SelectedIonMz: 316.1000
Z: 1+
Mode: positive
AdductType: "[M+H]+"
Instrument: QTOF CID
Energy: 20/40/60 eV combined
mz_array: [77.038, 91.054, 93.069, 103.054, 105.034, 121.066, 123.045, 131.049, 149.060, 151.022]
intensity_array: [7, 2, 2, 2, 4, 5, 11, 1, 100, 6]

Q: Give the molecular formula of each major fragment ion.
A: 151.022 C8H7OS+, 149.060 C9H9O2+, 123.045 C7H7O2+, 121.066 C8H9O+, 77.038 C6H5+
Q: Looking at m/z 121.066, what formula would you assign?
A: C8H9O+
Q: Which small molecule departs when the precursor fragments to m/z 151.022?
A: C9H11NO2
Q: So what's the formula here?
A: C17H17NO3S
Q: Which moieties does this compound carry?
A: amide, thioether, benzene ring
Q: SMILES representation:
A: CSc1ccccc1C(=O)NCc1ccc2c(c1)OCCO2
Q: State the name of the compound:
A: N-[(2,3-dihydro-1,4-benzodioxin-6-yl)methyl]-2-(methylsulfanyl)benzamide
